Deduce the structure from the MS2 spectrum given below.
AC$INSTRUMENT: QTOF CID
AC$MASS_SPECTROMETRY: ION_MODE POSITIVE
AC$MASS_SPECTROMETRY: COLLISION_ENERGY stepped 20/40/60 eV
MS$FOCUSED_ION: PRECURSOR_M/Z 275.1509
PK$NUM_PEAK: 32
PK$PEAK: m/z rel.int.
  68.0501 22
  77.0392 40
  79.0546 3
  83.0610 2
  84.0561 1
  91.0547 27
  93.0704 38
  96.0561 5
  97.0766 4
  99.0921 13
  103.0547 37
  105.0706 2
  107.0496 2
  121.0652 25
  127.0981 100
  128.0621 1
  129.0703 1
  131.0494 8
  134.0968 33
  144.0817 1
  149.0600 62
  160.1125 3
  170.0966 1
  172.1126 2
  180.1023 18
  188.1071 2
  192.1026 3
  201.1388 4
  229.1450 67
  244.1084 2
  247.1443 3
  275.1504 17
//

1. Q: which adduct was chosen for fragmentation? [M+H]+
2. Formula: C14H18N4O2
3. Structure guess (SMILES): Cc1ccccc1C(C(=O)O)N(C)Cc1cn(C)nn1
